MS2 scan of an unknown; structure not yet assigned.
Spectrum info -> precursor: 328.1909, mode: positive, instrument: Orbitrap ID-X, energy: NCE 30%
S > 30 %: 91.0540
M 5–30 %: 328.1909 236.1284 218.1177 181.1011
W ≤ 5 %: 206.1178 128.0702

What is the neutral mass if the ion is [M+H]+? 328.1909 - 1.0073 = 327.1836 Da.
Within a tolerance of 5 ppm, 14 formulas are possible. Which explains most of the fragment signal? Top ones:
C20H25NO3 +0.5 ppm, 99%
C18H27F2NS +1.2 ppm, 89%
C17H26FNO4 -2.9 ppm, 91%
C15H26ClN5O +3.2 ppm, 86%
Selected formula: C20H25NO3 (error +0.5 ppm, RDBE 9).
Assigned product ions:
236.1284 C13H18NO3+, loss of toluene (C7H8)
218.1177 C13H16NO2+, loss of C7H10O
91.0540 C7H7+, loss of C13H19NO3; benzyl/tropylium
Formula C20H25NO3 - structure OCC1CN(Cc2ccccc2)CC(COCc2ccccc2)O1.
